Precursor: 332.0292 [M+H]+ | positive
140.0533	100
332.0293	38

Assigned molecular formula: C12H14ClN3O2S2
Give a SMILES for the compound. CC(C)c1nc(CNS(=O)(=O)c2cncc(Cl)c2)cs1
What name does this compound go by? 5-chloro-N-{[2-(propan-2-yl)-1,3-thiazol-4-yl]methyl}pyridine-3-sulfonamide
Instrument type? Bruker timsTOF Pro 2
Energy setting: 20 eV
CCS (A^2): 174.5
